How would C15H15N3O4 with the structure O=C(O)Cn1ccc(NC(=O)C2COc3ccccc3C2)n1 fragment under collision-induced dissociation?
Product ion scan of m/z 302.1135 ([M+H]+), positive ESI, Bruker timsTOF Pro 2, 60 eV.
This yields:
peak(77.0390, 34)(C6H5+) peak(79.0291, 6)(C4H3N2+) peak(79.0548, 30)(C6H7+) peak(81.0456, 4)(C4H5N2+) peak(91.0548, 4)(C7H7+) peak(96.0564, 74)(C4H6N3+) peak(103.0546, 31)(C8H7+) peak(105.0701, 100)(C8H9+) peak(108.0559, 14)(C5H6N3+) peak(115.0544, 8)(C9H7+) peak(122.0351, 11)(C5H4N3O+) peak(133.0648, 8)(C9H9O+) peak(152.0456, 3)(C6H6N3O2+) peak(178.0627, 14)(C8H8N3O2+)
Collision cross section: 169.5
